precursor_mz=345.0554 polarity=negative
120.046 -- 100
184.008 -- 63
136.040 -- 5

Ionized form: [M-H]-
Molecular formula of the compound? C16H14N2O5S
Elucidated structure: c1ccc2c(c1)N(S(=O)(=O)c1cccc(C(N)=O)c1)C(C(=O)O)C2
Which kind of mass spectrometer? Bruker timsTOF Pro 2
Which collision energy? 40 eV
Collision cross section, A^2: 172.9
